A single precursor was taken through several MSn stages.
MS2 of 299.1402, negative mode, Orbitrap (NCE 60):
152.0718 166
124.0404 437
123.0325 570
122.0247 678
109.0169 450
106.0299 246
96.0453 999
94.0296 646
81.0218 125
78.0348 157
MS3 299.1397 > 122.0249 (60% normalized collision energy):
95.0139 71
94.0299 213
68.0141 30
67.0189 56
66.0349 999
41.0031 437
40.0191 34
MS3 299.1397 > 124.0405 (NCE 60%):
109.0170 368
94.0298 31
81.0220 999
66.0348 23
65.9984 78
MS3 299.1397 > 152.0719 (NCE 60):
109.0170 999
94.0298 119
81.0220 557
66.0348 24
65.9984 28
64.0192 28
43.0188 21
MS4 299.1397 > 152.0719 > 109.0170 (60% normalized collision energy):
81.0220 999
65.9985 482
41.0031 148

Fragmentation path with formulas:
C17H19N2O3- -(C11H15NO)-> C6H4NO2-
C17H19N2O3- -(C11H13NO)-> C6H6NO2-
C17H19N2O3- -(C9H9NO)-> C8H10NO2- -(C3H7)-> C5H3NO2-
Adduct	[M-H]-
Formula	C17H20N2O3
Smiles	CCOc1cn(C)c(C(=O)Nc2ccccc2CC)cc1=O
